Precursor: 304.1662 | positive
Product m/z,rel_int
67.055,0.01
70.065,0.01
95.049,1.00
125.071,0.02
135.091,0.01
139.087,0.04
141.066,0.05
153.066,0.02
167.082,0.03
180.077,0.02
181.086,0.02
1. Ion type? [M+H]+
2. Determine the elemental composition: C16H21N3O3
3. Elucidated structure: Cc1ccc(CN(Cc2cc(=O)n(C)c(=O)n2C)C2CC2)o1
4. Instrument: Bruker timsTOF Pro 2
5. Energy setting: 40 eV
6. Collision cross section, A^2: 165.7
